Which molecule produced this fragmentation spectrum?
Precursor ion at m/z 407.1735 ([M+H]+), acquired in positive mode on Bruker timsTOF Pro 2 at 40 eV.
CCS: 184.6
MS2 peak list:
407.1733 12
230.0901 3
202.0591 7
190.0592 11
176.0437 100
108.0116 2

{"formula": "C17H25F3N4O2S", "smiles": "CS(=O)(=O)N1CCCCCC1C1CCN(c2nccc(C(F)(F)F)n2)CC1"}
